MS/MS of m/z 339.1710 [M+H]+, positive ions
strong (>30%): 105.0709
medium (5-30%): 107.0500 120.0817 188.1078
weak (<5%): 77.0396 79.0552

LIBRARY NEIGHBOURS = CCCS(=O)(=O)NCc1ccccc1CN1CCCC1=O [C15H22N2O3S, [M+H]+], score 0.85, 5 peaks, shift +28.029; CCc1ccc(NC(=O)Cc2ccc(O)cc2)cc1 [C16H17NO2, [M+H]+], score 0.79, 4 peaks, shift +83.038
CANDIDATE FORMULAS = C12H24ClFN6O2 (+1.2 ppm), C20H22N2O3 (+2.0 ppm), C19H27ClO3 (-3.4 ppm); 46 CHNOPSFCl formulas within 10 ppm
FORMULA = C20H22N2O3
SMILES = O=C(Cc1ccccc1O)NCc1ccccc1CN1CCCC1=O
INSTRUMENT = Bruker timsTOF Pro 2
COLLISION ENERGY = 40 eV
CCS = 179.4
